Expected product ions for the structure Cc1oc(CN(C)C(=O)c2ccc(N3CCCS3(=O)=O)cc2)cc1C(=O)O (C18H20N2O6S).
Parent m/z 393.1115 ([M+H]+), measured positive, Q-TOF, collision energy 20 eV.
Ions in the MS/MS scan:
	121.0296 2 [C7H5O2+]
	139.0398 73 [C7H7O3+]
	224.0384 90 [C10H10NO3S+]
	255.0808 100 [C11H15N2O3S+]
	393.1129 8 [C18H21N2O6S+]
CCS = 197.3
